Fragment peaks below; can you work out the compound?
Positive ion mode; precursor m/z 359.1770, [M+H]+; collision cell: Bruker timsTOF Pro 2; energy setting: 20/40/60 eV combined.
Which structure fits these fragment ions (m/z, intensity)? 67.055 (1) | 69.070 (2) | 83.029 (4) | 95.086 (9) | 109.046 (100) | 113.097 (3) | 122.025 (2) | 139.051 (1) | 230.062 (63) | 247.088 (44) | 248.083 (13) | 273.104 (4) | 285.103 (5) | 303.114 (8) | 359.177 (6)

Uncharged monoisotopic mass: 358.1693. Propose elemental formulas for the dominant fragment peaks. 247.088 C13H12FN2O2+; 230.062 C13H9FNO2+; 109.046 C7H6F+. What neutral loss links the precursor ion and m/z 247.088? C7H12O. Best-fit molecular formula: C20H23FN2O3. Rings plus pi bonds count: 10. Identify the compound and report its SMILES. CC1(C)CC(NC(=O)c2cccnc2OCc2ccccc2F)CCO1.
